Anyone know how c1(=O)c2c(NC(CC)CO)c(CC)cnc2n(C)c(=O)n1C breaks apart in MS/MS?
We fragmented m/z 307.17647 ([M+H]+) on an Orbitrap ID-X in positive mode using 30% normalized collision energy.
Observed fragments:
strong (>30%): 236.10296
medium (5-30%): 72.08058 [C4H10N+] 235.11903 [C11H15N4O2+] 307.17658 [C15H23N4O3+]
